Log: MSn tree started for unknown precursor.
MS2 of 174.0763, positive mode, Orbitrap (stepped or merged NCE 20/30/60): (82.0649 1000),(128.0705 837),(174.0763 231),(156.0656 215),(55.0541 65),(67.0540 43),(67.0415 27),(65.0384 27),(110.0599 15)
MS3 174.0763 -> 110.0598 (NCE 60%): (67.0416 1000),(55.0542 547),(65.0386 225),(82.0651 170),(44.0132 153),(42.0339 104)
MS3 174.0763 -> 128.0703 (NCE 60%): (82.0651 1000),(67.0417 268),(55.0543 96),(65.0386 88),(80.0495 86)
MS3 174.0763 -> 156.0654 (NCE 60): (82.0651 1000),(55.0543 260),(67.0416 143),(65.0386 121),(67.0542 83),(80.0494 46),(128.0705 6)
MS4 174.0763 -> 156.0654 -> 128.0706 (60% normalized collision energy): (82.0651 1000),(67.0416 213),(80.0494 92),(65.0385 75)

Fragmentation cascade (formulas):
C7H12NO4+ -(CH4O3)-> C6H8NO+
C7H12NO4+ -(CH2O2)-> C6H10NO2+
C7H12NO4+ -(H2O)-> C7H10NO3+ -(CO)-> C6H10NO2+
adduct	[M+H]+
formula	C7H11NO4
class	Carboxylic acids and derivatives / Amino acids, peptides, and analogues
smiles	NC1(C(=O)O)CCC(C(=O)O)C1
name	trans-ACPD
